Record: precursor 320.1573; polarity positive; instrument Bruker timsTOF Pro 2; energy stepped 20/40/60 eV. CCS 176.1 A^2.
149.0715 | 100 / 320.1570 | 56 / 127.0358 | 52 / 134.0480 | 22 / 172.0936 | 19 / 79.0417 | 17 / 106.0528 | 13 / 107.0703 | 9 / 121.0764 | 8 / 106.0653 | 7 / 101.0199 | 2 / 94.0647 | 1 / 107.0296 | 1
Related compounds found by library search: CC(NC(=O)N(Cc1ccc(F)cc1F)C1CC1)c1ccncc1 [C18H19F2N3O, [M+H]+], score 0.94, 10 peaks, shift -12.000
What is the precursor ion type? [M+H]+
What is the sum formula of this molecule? C17H19F2N3O
Key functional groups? urea, benzene ring, pyridine, aryl fluoride
Structural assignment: CCN(Cc1c(F)cccc1F)C(=O)NC(C)c1ccncc1
